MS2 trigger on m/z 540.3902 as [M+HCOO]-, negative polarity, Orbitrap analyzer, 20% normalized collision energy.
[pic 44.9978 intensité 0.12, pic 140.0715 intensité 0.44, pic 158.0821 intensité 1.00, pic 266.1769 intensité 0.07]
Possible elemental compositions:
C29H53NO5 (-0.8 ppm), C24H54ClN5O3 (+1.0 ppm), C30H57NS2 (-2.5 ppm); 15 CHNOPSFCl formulas within 5 ppm
Which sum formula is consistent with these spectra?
C29H53NO5
Peak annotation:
266.1769 C15H24NO3-; 158.0821 C7H12NO3-; 140.0715 C7H10NO2-; 44.9978 CHO2-
RDBE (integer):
4
Annotated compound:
orlistat
Tentative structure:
CCCCCCCCCCCC(CC1OC(=O)C1CCCCCC)OC(=O)C(CC(C)C)NC=O
